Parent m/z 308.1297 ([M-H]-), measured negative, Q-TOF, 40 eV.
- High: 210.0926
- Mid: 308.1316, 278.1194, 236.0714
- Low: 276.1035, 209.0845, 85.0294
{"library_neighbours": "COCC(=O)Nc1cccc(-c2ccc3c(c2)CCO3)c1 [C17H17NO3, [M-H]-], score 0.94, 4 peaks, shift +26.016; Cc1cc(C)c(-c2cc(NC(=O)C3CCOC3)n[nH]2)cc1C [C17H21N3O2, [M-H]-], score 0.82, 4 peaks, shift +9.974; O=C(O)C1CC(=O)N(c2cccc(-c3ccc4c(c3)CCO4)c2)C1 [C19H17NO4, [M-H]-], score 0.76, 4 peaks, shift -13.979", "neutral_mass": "309.1365", "candidate_formulas": "C19H19NO3 (+1.6 ppm), C14H28ClNS2 (+5.8 ppm), C9H17F6N5 (-5.9 ppm), C17H18F3NO (+9.5 ppm); 31 CHNOPSFCl formulas within 10 ppm", "formula": "C19H19NO3", "fragments": "278.1194 C18H16NO2-, 236.0714 C15H10NO2-, 210.0926 C14H12NO-", "neutral_losses": "CH2O (formaldehyde) to 278.1194", "rdbe": "11", "smiles": "O=C(Nc1cccc(-c2ccc3c(c2)CCO3)c1)C1CCOC1"}
